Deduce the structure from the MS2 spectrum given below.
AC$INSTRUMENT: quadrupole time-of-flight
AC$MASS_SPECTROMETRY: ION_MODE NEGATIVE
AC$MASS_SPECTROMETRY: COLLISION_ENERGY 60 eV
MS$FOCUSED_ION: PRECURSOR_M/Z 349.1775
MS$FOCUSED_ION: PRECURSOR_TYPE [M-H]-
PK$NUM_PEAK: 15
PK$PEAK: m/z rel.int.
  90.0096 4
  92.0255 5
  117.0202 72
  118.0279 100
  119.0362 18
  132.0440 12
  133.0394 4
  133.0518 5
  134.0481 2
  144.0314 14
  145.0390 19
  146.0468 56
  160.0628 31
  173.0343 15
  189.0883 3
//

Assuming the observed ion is [M-H]-, M is 349.1775 + 1.0073 = 350.1848 Da.
Elemental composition C19H22N6O (-2.1 ppm, RDBE 12), picked from 42 formulas within 10 ppm.
Diagnostic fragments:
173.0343 C7H3N5O-, loss of C12H18N
160.0628 C7H6N5-, loss of C12H15NO
146.0468 C6H4N5-, loss of C13H17NO
144.0314 C6H2N5-, loss of C13H19NO
133.0518 C6H5N4-, loss of C13H16N2O
119.0362 C5H3N4-, loss of C14H18N2O
117.0202 C5HN4-, loss of C14H20N2O
Q: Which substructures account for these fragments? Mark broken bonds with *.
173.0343 *C(=O)CN(*)c1ncnc2nc[nH]c12
160.0628 *CN(C)c1ncnc2nc[nH]c12
146.0468 *N(C)c1ncnc2nc[nH]c12
144.0314 *CN(*)c1ncnc2nc[nH]c12
Confirmed: O=C(CN(C)c1ncnc2nc[nH]c12)N(C)CC1(c2ccccc2)CC1 (C19H22N6O).
